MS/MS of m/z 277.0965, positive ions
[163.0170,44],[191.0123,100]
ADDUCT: [M+H]+
CANDIDATE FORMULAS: C14H16ClF3 (-0.1 ppm), C12H12F4N2O (+2.3 ppm), C8H14FN6O2P (-2.8 ppm); 35 CHNOPSFCl formulas within 10 ppm
FORMULA: C12H12F4N2O
FRAGMENTS: 191.0123 C8H3F4O+, 163.0170 C7H3F4+
SMILES: NC1CCN(C(=O)c2ccc(F)c(C(F)(F)F)c2)C1
NAME: (3R)-1-[4-fluoro-3-(trifluoromethyl)benzoyl]pyrrolidin-3-amine
INSTRUMENT: Bruker timsTOF Pro 2
COLLISION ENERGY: 40 eV
CCS: 159.0
